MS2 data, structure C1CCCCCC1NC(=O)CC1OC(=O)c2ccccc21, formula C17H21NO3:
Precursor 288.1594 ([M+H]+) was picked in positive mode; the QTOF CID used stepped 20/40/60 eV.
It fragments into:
M/Z	Height	label
77.0390	18.5	C6H5+
97.1016	18.7	C7H13+
103.0551	48.9	C8H7+
105.0345	8.8	C7H5O+
131.0500	100.0	C9H7O+
133.0292	63.6	C8H5O2+
149.0605	82.4	C9H9O2+
174.0557	2.5	C10H8NO2+
175.0396	57.4	C10H7O3+
192.0662	51.9	C10H10NO3+
288.1591	13.9	C17H22NO3+
